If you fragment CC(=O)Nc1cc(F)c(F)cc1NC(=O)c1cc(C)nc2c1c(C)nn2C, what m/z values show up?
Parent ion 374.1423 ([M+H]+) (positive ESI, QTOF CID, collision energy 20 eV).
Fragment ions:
**tall (>30%)** 188.082 [C10H10N3O+],374.143 [C18H18F2N5O2+]
**medium (5-30%)** 332.133 [C16H16F2N5O+],160.088
**short (<5%)** 206.093
CCS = 189.8
